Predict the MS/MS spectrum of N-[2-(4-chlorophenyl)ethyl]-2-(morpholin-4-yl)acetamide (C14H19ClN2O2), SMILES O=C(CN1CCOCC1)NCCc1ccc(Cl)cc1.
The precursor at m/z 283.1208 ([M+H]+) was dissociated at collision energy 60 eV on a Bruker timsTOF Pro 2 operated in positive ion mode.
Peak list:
70.0655:18 72.0812:9 100.0761:100
CCS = 161.7
